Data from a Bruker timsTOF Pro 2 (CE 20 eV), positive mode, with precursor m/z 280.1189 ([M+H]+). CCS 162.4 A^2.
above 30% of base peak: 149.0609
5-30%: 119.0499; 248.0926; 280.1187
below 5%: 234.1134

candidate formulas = C14H17NO5 (+3.4 ppm), C12H22FNOS2 (-3.8 ppm), C12H14FN5O2 (-5.5 ppm); 20 CHNOPSFCl formulas within 10 ppm
formula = C14H17NO5
precursor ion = C14H18NO5+
groups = carboxylic acid; amide; methoxy; benzene ring; morpholine
smiles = COCc1cccc(C(=O)N2CCOC(C(=O)O)C2)c1
